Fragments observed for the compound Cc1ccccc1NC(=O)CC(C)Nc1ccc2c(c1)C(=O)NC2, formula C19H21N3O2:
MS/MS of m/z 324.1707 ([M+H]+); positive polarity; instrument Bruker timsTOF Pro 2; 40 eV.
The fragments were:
105.0712:3 108.0819:7[C7H10N+] 132.0453:2[C8H6NO+] 132.0816:16[C9H10N+] 146.0612:9[C9H8NO+] 150.0923:5[C9H12NO+] 175.0874:100[C10H11N2O+]
